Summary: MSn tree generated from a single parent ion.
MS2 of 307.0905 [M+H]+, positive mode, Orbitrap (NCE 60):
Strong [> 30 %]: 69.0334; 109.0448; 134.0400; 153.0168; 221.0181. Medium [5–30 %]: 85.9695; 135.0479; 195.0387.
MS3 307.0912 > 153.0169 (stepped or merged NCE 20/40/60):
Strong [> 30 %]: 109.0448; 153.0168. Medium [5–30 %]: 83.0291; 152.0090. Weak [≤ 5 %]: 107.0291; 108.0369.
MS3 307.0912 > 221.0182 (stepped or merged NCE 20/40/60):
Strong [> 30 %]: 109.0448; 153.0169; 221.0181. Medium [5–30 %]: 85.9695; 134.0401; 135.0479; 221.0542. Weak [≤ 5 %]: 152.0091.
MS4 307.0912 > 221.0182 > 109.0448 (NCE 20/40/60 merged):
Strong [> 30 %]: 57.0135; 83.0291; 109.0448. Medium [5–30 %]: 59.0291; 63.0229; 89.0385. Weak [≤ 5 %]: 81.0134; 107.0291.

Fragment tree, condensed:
C15H16FN2O2S+ -(C5H10O)-> C10H6FN2OS+
Q: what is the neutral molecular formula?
C15H15FN2O2S
Top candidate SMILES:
O=C(Nc1ncc(-c2ccc(F)cc2)s1)C1CCOC1C
Identity:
N-[5-(4-fluorophenyl)-1,3-thiazol-2-yl]-2-methyloxolane-3-carboxamide
